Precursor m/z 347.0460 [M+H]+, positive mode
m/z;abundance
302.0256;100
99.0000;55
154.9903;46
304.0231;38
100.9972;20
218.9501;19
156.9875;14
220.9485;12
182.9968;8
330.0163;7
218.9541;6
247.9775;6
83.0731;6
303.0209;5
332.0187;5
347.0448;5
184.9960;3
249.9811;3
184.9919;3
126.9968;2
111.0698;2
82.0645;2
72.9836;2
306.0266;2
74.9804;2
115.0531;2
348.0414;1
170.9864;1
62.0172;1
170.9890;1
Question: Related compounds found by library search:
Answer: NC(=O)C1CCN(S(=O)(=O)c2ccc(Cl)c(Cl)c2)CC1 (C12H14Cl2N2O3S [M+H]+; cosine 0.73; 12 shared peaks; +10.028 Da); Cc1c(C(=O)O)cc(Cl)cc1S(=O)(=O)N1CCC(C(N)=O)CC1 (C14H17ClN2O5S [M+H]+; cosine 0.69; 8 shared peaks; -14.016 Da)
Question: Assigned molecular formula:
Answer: C13H15ClN2O5S
Question: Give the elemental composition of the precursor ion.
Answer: C13H16ClN2O5S+
Question: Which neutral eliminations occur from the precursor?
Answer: CH3NO (formamide (or NH3 + CO)) to 302.0256
Question: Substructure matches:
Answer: carboxylic acid, amide, sulfonamide, benzene ring, piperidine, aryl chloride
Question: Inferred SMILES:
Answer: NC(=O)C1CCCN(S(=O)(=O)c2ccc(C(=O)O)cc2Cl)C1
Question: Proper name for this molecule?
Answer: 4-[(3-carbamoylpiperidin-1-yl)sulfonyl]-3-chlorobenzoic acid
Question: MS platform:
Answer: Bruker timsTOF Pro 2
Question: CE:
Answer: stepped 20/40/60 eV
Question: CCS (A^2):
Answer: 171.9
